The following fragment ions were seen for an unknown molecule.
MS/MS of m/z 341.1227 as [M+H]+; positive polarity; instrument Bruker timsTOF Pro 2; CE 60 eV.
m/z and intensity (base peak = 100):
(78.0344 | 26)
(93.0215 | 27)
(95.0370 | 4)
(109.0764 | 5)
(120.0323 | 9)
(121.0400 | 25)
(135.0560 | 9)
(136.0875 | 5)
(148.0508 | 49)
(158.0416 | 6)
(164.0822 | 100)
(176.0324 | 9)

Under [M+H]+, neutral M equals 341.1227 - 1.0073 = 340.1154 Da.
Taking C15H15F3N4O2 from the 78 candidates at 10 ppm (+2.1 ppm error, RDBE 9).
Annotated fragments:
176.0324 C7H5F3NO+, loss of C8H11N3O
164.0822 C8H10N3O+, loss of C7H6F3NO
158.0416 C7H6F2NO+, loss of C8H10FN3O
148.0508 C7H6N3O+, loss of C8H10F3NO
136.0875 C7H10N3+, loss of C8H6F3NO2
121.0400 C6H5N2O+, loss of C9H11F3N2O
120.0323 C6H4N2O+, loss of C9H12F3N2O
109.0764 C6H9N2+, loss of C9H7F3N2O2
78.0344 C5H4N+, loss of C10H12F3N3O2
Verdict: n1c(OCC(F)(F)F)cccc1C(=O)Nc1cncc(N(C)C)c1 (formula C15H15F3N4O2).
